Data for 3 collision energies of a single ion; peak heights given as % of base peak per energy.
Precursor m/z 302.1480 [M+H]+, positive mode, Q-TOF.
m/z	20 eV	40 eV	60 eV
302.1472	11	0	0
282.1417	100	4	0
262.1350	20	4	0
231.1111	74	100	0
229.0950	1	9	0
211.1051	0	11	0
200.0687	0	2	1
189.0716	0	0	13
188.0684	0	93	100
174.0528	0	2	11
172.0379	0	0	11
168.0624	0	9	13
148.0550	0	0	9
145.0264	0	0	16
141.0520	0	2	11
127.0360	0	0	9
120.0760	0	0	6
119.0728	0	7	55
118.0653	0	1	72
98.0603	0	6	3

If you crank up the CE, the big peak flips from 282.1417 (C14H18F2N3O+) to 188.0684 (C9H9F3N+).
FRAGMENTS: 282.1417 C14H18F2N3O+; 262.1350 C14H17FN3O+; 231.1111 C11H14F3N2+; 188.0684 C9H9F3N+; 174.0528 C8H7F3N+; 172.0379 C8H5F3N+; 168.0624 C9H8F2N+; 145.0264 C7H4F3+
FORMULA: C14H18F3N3O
SMILES: CC(N)C(=O)N1CCN(c2ccc(C(F)(F)F)cc2)CC1
